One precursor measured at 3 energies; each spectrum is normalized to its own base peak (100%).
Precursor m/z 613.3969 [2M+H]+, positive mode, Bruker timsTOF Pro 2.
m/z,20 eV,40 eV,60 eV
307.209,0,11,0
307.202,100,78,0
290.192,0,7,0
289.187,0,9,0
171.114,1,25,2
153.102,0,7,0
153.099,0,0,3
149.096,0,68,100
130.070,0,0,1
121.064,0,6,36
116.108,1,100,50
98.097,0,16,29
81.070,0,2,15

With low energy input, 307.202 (C17H27N2O3+) is the prominent product ion; with high energy input, 149.096 (C10H13O+) is.
{"fragments": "307.202 C17H27N2O3+, 171.114 C8H15N2O2+, 149.096 C10H13O+, 121.064 C8H9O+, 116.108 C6H14NO+, 98.097 C6H12N+, 81.070 C6H9+", "formula": "C17H26N2O3", "smiles": "CCOc1ccc(CNC(=O)NCC2CCCC2O)cc1C"}
